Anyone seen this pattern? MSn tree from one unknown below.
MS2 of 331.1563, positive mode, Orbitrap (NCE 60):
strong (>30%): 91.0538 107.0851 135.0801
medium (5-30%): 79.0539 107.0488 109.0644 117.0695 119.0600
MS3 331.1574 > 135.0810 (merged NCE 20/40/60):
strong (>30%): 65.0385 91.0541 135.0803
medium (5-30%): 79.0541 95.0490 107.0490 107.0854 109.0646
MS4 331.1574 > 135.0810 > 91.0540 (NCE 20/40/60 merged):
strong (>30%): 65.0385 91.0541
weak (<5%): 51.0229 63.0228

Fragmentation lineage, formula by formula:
C19H24ClN2O+ -(C10H13ClN2)-> C9H11O+ -(C2H4O)-> C7H7+
Question: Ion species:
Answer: [M+H]+
Question: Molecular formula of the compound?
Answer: C19H23ClN2O
Question: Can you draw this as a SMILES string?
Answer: CCOc1ccccc1CN1CCN(c2ccc(Cl)cc2)CC1
